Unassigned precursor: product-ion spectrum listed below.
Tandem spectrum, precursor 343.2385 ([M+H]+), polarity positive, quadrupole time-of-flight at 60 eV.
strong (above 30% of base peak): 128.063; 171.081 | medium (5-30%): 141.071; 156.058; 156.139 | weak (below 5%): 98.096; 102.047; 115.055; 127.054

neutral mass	342.2307
precursor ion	C21H31N2O2+
fragments	171.081 C12H11O+, 156.139 C9H18NO+, 156.058 C11H8O+, 141.071 C11H9+, 128.063 C10H8+, 127.054 C10H7+, 115.055 C9H7+, 98.096 C6H12N+
formula	C21H30N2O2
rdbe	8
groups	alcohol, methoxy, secondary amine, tertiary amine, benzene ring, piperidine
smiles	COc1ccc2cc(CNCC3CCN(CC(C)O)CC3)ccc2c1
name	1-[4-({[(6-methoxynaphthalen-2-yl)methyl]amino}methyl)piperidin-1-yl]propan-2-ol
